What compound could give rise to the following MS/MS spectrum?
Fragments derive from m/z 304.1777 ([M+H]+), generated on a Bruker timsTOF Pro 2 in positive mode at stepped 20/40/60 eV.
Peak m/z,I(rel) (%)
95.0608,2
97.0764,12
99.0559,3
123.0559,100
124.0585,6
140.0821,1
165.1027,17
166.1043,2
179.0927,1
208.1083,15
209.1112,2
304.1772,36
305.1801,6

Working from [M+H]+: M = 304.1777 - 1.0073 = 303.1704 Da.
Even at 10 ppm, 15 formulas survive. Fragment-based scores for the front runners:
C10H24F3N5S -0.1 ppm, 86%
C15H21N5O2 +3.0 ppm, 91%
C10H22ClN9 +5.8 ppm, 91%
Coverage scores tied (C15H21N5O2, C10H22ClN9); formula set to C15H21N5O2 (+3.0 ppm, RDBE 8).
Subformula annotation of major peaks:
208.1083 C10H14N3O2+, loss of C5H8N2
165.1027 C9H13N2O+, loss of C6H9N3O
123.0559 C6H7N2O+, loss of C9H15N3O
97.0764 C5H9N2+, loss of C10H13N3O2
Result: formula C15H21N5O2, SMILES Cc1nnc(CC2CCC(NC(=O)c3c(C)cnn3C)C2)o1
